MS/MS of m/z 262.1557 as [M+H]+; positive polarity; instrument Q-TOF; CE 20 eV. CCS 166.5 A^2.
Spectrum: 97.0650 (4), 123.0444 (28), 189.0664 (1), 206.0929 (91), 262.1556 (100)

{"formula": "C14H19N3O2", "smiles": "Cc1coc(C)c1C(=O)Nc1cnn(CC(C)C)c1"}
